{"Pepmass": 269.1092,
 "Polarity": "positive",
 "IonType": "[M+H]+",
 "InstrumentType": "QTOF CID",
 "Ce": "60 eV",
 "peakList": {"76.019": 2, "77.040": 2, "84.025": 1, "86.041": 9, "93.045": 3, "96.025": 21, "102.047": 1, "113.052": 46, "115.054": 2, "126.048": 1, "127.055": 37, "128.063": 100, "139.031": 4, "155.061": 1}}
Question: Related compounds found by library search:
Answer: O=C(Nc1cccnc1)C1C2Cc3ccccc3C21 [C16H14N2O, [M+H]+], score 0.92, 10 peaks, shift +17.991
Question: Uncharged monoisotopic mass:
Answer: 268.1012
Question: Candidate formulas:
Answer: C16H13FN2O (+2.7 ppm), C15H18ClFO (-4.1 ppm), C8H17FN4O3S (+5.2 ppm), C16H16N2S (-5.6 ppm); 24 CHNOPSFCl formulas within 10 ppm
Question: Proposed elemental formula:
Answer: C16H13FN2O
Question: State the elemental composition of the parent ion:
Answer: C16H14FN2O+
Question: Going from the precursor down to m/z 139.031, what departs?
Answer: C10H10
Question: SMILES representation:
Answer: O=C(Nc1cncc(F)c1)C1C2Cc3ccccc3C21
Question: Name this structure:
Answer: N-(5-fluoropyridin-3-yl)-1H,1aH,6H,6aH-cyclopropa[a]indene-1-carboxamide
